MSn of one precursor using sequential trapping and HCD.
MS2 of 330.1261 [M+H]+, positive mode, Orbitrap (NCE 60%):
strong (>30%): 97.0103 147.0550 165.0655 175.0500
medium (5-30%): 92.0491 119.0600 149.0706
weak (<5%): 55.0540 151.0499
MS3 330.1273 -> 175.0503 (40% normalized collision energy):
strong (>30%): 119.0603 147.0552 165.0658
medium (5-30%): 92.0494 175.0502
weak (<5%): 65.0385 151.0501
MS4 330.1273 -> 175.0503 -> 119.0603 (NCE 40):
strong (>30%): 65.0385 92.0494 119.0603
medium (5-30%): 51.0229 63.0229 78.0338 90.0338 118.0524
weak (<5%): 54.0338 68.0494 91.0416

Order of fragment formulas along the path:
C17H20N3O2S+ -(C8H13NS)-> C9H7N2O2+ -(C2O2)-> C7H7N2+
Q: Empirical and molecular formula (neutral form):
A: C17H19N3O2S
Q: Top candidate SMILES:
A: CC(CNC(=O)c1ccc2[nH]c(=O)n(C)c2c1)Cc1cccs1
